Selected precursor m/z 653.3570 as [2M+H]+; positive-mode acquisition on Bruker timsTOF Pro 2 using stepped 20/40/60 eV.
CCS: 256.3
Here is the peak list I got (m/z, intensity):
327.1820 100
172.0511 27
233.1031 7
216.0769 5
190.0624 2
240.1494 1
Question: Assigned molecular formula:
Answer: C18H22N4O2
Question: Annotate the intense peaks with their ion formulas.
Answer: 327.1820 C18H23N4O2+; 233.1031 C11H13N4O2+; 216.0769 C11H10N3O2+; 172.0511 C9H6N3O+
Question: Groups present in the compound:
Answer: amide; benzene ring; morpholine
Question: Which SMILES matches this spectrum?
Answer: O=C(c1cccc(-c2ncn[nH]2)c1)N1CCOC2(CCCCC2)C1
